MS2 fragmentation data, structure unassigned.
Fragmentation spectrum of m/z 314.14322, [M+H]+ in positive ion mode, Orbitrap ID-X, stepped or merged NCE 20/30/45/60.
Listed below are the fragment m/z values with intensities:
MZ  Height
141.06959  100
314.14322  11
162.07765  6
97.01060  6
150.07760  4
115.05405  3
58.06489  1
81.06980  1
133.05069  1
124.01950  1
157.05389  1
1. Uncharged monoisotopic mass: 313.1361
2. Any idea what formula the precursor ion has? C16H20N5S+
3. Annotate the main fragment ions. 141.06959 C11H9+
4. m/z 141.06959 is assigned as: C11H9+
5. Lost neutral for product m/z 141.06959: C5H11N5S
6. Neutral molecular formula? C16H19N5S
7. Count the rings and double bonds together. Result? 10
8. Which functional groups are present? secondary amine; thioether; benzene ring
9. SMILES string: Cn1nnnc1SCCCNCc1cccc2ccccc12
10. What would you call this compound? 3-[(1-methyl-1H-tetrazol-5-yl)sulfanyl]-N-(naphthalen-1-ylmethyl)propan-1-amine
